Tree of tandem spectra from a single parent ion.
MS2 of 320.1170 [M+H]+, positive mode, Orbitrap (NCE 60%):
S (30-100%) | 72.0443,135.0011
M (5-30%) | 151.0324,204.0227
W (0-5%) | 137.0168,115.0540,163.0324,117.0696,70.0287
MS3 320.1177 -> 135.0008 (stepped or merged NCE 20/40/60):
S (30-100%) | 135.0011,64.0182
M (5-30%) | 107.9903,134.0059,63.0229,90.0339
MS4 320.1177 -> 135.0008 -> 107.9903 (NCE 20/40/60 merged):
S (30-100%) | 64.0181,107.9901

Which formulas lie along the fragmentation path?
C14H18N5O2S+ -(C8H15N3O2)-> C6H3N2S+ -(CHN)-> C5H2NS+
{"formula": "C14H17N5O2S", "smiles": "N1(C(=O)N(C)C)CCN(C(=O)c2ncnc3ccsc23)CC1"}
